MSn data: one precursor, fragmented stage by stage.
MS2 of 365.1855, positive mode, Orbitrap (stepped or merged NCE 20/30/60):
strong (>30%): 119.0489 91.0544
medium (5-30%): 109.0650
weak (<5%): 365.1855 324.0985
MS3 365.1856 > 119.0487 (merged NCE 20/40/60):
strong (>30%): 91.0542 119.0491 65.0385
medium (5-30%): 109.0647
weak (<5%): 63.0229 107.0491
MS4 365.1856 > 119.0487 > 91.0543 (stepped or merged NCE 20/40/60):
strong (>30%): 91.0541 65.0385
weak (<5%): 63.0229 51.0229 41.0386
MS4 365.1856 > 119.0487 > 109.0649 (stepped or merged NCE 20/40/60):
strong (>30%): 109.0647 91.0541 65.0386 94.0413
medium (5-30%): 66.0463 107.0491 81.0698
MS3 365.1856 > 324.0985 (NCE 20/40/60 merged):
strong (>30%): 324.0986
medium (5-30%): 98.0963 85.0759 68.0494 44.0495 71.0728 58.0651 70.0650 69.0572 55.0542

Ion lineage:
C22H25N2O3+ -(C14H18N2O2)-> C8H7O+ -(CO)-> C7H7+
Adduct: [M+H]+
Formula: C22H24N2O3
Smiles: Cc1ccccc1C(=O)NC1CCN(C(=O)C2COc3ccccc32)CC1
